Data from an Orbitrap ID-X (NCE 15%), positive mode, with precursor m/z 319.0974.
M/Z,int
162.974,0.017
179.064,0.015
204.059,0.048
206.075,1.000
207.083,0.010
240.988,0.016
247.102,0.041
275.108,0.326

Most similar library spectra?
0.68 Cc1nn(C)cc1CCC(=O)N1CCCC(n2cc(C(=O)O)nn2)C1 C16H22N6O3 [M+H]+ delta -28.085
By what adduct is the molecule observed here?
[M+H]+
Which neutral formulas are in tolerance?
C13H14N6O2S (+0.7 ppm), C12H16ClFN4O3 (+2.0 ppm), C7H20Cl2N8S (-2.3 ppm), C12H15F5O4 (+3.4 ppm), C11H24FO3PS2 (+4.0 ppm); 38 CHNOPSFCl formulas within 5 ppm
Which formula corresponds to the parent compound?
C13H14N6O2S
Annotate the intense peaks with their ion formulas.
275.108 C12H15N6S+; 206.075 C10H12N3S+; 204.059 C10H10N3S+
From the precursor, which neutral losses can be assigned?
CO2 (carbon dioxide) to 275.108
What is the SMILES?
CCc1cc2c(NCCn3cc(C(=O)O)nn3)ncnc2s1
